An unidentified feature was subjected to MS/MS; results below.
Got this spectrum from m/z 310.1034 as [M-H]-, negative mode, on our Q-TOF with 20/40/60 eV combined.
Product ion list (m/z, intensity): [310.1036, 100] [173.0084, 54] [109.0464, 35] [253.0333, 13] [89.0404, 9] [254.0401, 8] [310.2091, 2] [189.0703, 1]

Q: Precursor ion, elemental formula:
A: C14H17FN3O2S-
Q: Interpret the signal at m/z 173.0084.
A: C7H6FO2S-
Q: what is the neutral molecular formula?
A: C14H18FN3O2S
Q: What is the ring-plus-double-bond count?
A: 7
Q: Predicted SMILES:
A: Cc1c(F)cccc1S(=O)(=O)Nc1cnn(C(C)(C)C)c1
